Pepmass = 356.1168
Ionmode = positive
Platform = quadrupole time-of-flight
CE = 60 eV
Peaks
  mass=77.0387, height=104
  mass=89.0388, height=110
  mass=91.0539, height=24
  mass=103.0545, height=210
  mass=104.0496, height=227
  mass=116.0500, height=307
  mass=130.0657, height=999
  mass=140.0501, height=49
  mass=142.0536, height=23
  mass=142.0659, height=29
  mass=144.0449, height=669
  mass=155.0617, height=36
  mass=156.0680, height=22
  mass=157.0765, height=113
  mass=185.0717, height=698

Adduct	[M+H]+
Formula	C19H18ClN3O2
Smiles	c1cccc(-c2nc(C(=O)Nc3cc(C)c(Cl)cc3OC)c(C)[nH]2)c1
